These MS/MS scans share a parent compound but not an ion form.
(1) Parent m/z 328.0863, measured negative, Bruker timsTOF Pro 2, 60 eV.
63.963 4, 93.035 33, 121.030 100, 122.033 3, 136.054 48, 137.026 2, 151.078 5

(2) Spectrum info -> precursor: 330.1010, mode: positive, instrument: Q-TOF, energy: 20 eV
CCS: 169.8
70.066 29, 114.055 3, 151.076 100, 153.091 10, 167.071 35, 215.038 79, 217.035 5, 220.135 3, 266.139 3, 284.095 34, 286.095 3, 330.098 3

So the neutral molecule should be 329.0936 from 328.0863 as [M-H]-, 329.0937 from 330.1010 as [M+H]+.
Formula	C14H19NO6S
Fragments	from the [M+H]+ precursor, 284.095 C13H18NO4S+; 215.038 C9H11O4S+; 153.091 C9H13O2+; 151.076 C9H11O2+; 70.066 C4H8N+
Smiles	C1CCC(C(=O)O)N1S(=O)(=O)c1cc(OC)c(OC)cc1C
